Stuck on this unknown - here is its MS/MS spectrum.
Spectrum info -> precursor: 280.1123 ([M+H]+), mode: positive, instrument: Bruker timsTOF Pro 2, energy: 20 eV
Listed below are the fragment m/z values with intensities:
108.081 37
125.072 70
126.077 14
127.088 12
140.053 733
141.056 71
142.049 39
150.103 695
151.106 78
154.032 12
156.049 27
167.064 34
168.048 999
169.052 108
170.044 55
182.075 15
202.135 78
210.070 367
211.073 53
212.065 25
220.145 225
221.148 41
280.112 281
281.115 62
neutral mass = 279.1041
precursor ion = C13H18N3O2S+
fragments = 210.070 C9H12N3OS+; 168.048 C8H10NOS+; 140.053 C7H10NS+; 125.072 C6H9N2O+
formula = C13H17N3O2S
rdbe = 7
groups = thiazole
smiles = c1(CCC)nc(Cn2c3c(sc2=O)CCCC3)no1
